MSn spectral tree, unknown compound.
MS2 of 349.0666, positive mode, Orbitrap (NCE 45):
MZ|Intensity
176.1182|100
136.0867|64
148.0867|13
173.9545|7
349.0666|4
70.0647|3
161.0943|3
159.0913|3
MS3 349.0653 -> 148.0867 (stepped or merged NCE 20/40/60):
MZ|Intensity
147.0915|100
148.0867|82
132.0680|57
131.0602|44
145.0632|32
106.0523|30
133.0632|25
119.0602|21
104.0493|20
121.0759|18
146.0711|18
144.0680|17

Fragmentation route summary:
C15H18BrN4O+ -(C7H8BrNO)-> C8H10N3+
1. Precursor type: [M+H]+
2. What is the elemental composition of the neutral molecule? C15H17BrN4O
3. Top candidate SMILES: CCc1cnc(N2CCC(Oc3ccncc3Br)C2)nc1
